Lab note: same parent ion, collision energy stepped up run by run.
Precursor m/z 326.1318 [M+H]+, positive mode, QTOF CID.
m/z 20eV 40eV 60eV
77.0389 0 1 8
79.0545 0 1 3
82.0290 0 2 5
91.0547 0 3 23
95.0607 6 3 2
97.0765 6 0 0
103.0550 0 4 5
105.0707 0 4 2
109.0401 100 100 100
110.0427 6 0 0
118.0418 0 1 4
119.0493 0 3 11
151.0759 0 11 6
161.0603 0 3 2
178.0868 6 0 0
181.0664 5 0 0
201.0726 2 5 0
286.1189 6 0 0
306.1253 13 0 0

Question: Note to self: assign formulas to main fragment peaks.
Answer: 306.1253 C15H17FN3O3+; 151.0759 C9H11O2+; 119.0493 C8H7O+; 109.0401 C5H5N2O+; 91.0547 C7H7+
Question: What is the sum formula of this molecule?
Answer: C15H17F2N3O3
Question: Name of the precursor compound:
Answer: N-{2-[4-(difluoromethoxy)-3-methoxyphenyl]ethyl}-1-methyl-1H-pyrazole-4-carboxamide
Question: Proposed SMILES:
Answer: COc1cc(CCNC(=O)c2cnn(C)c2)ccc1OC(F)F
